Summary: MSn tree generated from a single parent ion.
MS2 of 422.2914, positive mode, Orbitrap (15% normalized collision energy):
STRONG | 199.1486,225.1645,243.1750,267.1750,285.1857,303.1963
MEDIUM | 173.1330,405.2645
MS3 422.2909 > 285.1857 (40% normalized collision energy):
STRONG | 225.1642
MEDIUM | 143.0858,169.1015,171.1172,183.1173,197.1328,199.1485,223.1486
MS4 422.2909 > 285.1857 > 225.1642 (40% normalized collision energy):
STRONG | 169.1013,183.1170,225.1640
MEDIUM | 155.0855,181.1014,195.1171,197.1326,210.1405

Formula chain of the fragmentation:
C24H40NO5+ -(C5H15NO3)-> C19H25O2+ -(C2H4O2)-> C17H21+
Adduct	[M+NH4]+
Formula	C24H36O5
Np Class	Polyketides > Cyclic polyketides > Monacolins and Monacolin derivatives
Smiles	CCC(C)C(=O)OC1CC(C)C=C2C=CC(C)C(CCC3CC(O)CC(=O)O3)C21
Name	lovastatin
